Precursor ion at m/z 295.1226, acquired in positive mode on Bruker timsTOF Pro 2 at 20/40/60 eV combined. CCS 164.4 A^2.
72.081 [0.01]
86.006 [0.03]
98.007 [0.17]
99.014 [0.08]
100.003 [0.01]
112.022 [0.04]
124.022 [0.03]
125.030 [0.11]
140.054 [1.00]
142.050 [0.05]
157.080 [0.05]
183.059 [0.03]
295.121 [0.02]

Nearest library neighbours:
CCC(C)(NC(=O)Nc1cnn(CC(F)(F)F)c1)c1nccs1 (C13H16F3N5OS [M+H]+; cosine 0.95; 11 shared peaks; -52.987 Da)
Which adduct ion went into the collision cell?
[M+H]+
Empirical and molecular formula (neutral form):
C13H18N4O2S
Write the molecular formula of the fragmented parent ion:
C13H19N4O2S+
Annotated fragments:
157.080 C7H13N2S+, 140.054 C7H10NS+, 125.030 C6H7NS+
In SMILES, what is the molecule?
c1csc(C(C)(CC)NC(=O)Nc2c(C)noc2C)n1
Substance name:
3-(3,5-dimethyl-1,2-oxazol-4-yl)-1-[2-(1,3-thiazol-2-yl)butan-2-yl]urea
